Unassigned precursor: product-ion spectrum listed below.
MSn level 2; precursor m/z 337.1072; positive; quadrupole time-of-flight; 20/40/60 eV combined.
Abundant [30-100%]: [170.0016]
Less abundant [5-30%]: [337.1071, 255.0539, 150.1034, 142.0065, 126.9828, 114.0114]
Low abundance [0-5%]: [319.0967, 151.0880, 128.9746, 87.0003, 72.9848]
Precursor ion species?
[M+H]+
MolecularFormula:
C15H17ClN4O3
Structure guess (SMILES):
COc1ncc(C(=O)NC2CCOC2c2cnn(C)c2)cc1Cl
Compound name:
5-chloro-6-methoxy-N-[(2R,3S)-2-(1-methyl-1H-pyrazol-4-yl)oxolan-3-yl]pyridine-3-carboxamide
